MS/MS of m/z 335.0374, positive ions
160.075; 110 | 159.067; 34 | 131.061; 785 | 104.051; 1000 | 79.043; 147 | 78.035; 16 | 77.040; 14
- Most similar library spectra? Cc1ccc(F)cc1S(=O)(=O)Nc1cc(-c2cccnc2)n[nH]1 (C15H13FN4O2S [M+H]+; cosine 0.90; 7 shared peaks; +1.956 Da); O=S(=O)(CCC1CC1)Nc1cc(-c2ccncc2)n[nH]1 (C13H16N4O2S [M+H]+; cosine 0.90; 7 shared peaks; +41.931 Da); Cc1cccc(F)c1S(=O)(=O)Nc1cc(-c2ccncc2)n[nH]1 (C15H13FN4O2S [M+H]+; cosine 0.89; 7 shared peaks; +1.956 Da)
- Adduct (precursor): [M+H]+
- Which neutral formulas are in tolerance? C11H9ClF6N2O (-1.9 ppm), C14H11ClN4O2S (+3.0 ppm), C11H15Cl2F3N2S (+4.8 ppm), C16H12Cl2N2O2 (+7.6 ppm); 115 CHNOPSFCl formulas within 10 ppm
- MolecularFormula: C14H11ClN4O2S
- Sum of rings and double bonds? 11
- Structure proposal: O=S(=O)(Nc1cc(-c2ccncc2)n[nH]1)c1ccccc1Cl
- Instrument: Bruker timsTOF Pro 2
- Which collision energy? 60 eV
- CCS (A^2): 178.4
